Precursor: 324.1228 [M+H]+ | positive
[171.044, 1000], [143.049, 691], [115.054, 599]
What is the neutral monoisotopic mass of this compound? 323.1158
Molecular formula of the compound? C19H17NO4
Connectivity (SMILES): COc1ccc(NC(=O)C2=Cc3ccccc3OC=C2)c(OC)c1
Identify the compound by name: N-(2,4-dimethoxyphenyl)-1-benzoxepine-4-carboxamide
MS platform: Orbitrap ID-X
Energy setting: NCE 60%
